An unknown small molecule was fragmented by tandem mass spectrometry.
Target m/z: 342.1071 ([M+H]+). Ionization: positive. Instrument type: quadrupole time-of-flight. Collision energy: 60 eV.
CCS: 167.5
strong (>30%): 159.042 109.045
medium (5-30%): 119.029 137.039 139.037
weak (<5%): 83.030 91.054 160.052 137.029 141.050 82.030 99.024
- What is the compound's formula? C15H14F3N3O3
- Functional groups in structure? carboxylic acid; amide; benzene ring; pyrazole; trifluoromethyl
- Identify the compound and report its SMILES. FC(F)(F)c1cccc(CN(C)C(=O)c2c(C(=O)O)cnn2C)c1
